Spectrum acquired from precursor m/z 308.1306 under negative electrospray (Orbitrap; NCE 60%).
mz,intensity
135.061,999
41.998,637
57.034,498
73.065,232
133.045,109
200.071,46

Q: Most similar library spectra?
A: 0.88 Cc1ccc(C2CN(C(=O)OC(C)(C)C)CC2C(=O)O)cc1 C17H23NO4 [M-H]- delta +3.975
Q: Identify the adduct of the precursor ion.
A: [M-H]-
Q: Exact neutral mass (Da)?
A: 309.1376
Q: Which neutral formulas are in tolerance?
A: C16H20FNO4 (+0.8 ppm), C10H24N5O2PS (-3.1 ppm), C11H21ClFN5O2 (+3.5 ppm), C11H20F5NO3 (+5.0 ppm); 15 CHNOPSFCl formulas within 5 ppm
Q: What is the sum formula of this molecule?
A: C16H20FNO4
Q: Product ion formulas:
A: 73.065 C4H9O-; 57.034 C3H5O-; 41.998 CNO-
Q: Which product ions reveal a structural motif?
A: 41.998 = cyanate
Q: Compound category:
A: Pyrrolidines / Phenylpyrrolidines
Q: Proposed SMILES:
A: c1ccc(F)cc1C1CN(C(=O)OC(C)(C)C)CC1C(=O)O
